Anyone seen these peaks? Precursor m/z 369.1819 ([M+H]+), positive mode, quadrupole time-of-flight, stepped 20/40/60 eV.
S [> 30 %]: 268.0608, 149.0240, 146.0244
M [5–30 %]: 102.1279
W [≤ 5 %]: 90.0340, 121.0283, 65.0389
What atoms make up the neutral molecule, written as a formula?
C21H24N2O4
Give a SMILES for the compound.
CCCN(C(=O)c1ccccc1NC(=O)c1cccc2c1OCO2)C(C)C
